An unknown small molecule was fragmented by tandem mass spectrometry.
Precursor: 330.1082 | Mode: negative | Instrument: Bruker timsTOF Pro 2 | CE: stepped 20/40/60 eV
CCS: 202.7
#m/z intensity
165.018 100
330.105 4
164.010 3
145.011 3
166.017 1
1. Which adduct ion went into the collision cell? [M-H]-
2. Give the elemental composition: C17H18FN3OS
3. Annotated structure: Cc1c(C(=O)NCCCn2ccnc2C)sc2cccc(F)c12
4. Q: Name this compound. 4-fluoro-3-methyl-N-[3-(2-methyl-1H-imidazol-1-yl)propyl]-1-benzothiophene-2-carboxamide
